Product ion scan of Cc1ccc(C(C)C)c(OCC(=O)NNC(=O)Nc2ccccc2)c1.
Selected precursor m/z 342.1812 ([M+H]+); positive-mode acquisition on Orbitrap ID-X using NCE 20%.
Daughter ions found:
S (>30%) at m/z 73.039 [C2H5N2O+] 181.097 [C9H13N2O2+] 205.134 [C12H17N2O+] 223.144 [C12H19N2O2+].
M (5-30%) at m/z 94.065 [C6H8N+] 109.065 [C7H9O+] 151.112 [C10H15O+] 163.087 [C9H11N2O+].
